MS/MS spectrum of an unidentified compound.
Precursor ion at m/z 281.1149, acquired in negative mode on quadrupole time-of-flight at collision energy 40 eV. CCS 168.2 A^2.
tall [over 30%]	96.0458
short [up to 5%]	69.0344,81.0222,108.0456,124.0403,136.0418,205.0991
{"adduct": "[M-H]-", "formula": "C13H18N2O5", "groups": "carboxylic acid, amide, methoxy, pyrrolidine", "smiles": "CCc1ncoc1C(=O)N1CCC(COC)(C(=O)O)C1"}
